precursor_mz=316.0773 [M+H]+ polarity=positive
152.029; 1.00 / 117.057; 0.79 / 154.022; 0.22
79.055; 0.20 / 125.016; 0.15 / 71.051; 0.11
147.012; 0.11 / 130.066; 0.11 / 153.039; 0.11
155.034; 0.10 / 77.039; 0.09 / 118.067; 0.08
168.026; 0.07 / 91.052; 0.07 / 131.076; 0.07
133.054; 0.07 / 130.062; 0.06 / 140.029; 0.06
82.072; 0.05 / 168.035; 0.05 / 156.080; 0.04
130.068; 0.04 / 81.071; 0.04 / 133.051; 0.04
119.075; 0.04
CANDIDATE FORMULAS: C14H18ClNO3S (+1.4 ppm), C20H13NOS (-5.6 ppm), C9H12F3N3O6 (+7.0 ppm), C11H17F3NO2PS (+9.7 ppm); 62 CHNOPSFCl formulas within 10 ppm
FORMULA: C14H18ClNO3S
FRAGMENTS: 125.016 C7H6Cl+, 117.057 C8H7N+, 79.055 C6H7+
GROUPS: aniline nitrogen; sulfonamide; benzene ring; aryl chloride
SMILES: O=S(=O)(CCC1CCCO1)N1CCc2c(Cl)cccc21
INSTRUMENT: Bruker timsTOF Pro 2
COLLISION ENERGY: 60 eV
CCS: 164.9
